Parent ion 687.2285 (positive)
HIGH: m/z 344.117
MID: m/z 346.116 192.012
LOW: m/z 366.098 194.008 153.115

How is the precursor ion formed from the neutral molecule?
[2M+H]+
MolecularFormula:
C16H17N5O2S
Formula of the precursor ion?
C32H35N10O4S2+
What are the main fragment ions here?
344.117 C16H18N5O2S+
Which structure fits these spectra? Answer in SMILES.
CCc1nnc2n1CCN(C(=O)c1nc(-c3cccs3)oc1C)C2
What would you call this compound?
4-{3-ethyl-5H,6H,7H,8H-[1,2,4]triazolo[4,3-a]pyrazine-7-carbonyl}-5-methyl-2-(thiophen-2-yl)-1,3-oxazole
Instrument:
Bruker timsTOF Pro 2
Collision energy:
stepped 20/40/60 eV
CCS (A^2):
252.4
